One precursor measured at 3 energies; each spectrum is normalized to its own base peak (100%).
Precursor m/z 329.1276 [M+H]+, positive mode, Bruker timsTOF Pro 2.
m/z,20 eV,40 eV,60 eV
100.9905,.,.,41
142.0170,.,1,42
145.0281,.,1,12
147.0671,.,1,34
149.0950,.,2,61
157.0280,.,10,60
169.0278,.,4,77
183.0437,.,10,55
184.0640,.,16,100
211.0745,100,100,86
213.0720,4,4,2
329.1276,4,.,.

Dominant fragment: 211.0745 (C9H12ClN4+) at low energy, 184.0640 (C8H11ClN3+) at high energy.
{"fragments": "211.0745 C9H12ClN4+; 184.0640 C8H11ClN3+; 183.0437 C7H8ClN4+; 169.0278 C6H6ClN4+; 157.0280 C5H6ClN4+; 147.0671 C7H7N4+; 145.0281 C4H6ClN4+; 142.0170 C5H5ClN3+", "formula": "C16H17ClN6", "smiles": "Nc1ncnc(N2CCCC2Cn2cnc3ccccc32)c1Cl"}
